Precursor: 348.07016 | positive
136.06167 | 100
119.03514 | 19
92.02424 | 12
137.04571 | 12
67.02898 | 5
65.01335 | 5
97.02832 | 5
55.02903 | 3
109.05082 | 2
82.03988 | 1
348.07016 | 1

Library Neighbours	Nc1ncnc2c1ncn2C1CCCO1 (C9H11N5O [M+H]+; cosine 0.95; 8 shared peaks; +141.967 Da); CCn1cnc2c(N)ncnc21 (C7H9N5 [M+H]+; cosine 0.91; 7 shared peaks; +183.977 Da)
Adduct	[M+H]+
Candidate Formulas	C10H14N5O7P (-0.6 ppm), C12H12ClF6N3 (+1.4 ppm), C18H7F2N5O (+2.9 ppm), C10H11F6N5S (-3.0 ppm); 51 CHNOPSFCl formulas within 5 ppm
Formula	C10H14N5O7P
Fragments	136.06167 C5H6N5+, 119.03514 C5H3N4+, 97.02832 C5H5O2+
Rdbe	7
Class	Purine ribonucleotides
Name	5'-adenylic acid
Smiles	Nc1ncnc2c1ncn2C1OC(COP(=O)(O)O)C(O)C1O
Reported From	Homo sapiens, Caenorhabditis elegans, Phaseolus vulgaris, among others
Instrument	Orbitrap ID-X, MSn scans merged into one pseudo-MS2
Collision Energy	NCE 20/30/40/60 merged
